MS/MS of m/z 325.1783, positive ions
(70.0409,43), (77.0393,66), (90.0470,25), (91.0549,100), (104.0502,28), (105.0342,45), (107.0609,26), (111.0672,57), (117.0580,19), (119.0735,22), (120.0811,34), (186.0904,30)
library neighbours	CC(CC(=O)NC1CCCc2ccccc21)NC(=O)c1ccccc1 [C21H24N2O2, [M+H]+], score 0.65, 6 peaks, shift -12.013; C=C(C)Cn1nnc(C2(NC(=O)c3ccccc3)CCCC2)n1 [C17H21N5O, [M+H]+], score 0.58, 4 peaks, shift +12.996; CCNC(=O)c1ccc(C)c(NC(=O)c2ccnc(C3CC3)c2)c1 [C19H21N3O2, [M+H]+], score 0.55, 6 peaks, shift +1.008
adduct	[M+H]+
candidate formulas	C14H29FN2OS2 (+1.5 ppm), C17H20N6O (+3.6 ppm), C16H27F3OS (-7.6 ppm); 33 CHNOPSFCl formulas within 10 ppm
formula	C17H20N6O
diagnostic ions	105.0342 = benzoyl; 91.0549 = benzyl/tropylium; 77.0393 = phenyl
groups	amide; benzene ring; pyrazole
smiles	Cc1cc(C)n(Cc2ccc(C(=O)N(C)Cc3nnc[nH]3)cc2)n1
instrument	Bruker timsTOF Pro 2
collision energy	60 eV
ccs	173.9
